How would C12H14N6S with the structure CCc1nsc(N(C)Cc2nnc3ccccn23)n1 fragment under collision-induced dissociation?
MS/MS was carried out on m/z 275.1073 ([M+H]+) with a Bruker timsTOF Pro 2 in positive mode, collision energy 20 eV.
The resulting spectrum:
95.0608 = 2, 132.0560 = 100,
144.0594 = 7, 156.0593 = 18,
181.0545 = 16, 275.1076 = 51
Ion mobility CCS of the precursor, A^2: 162.3
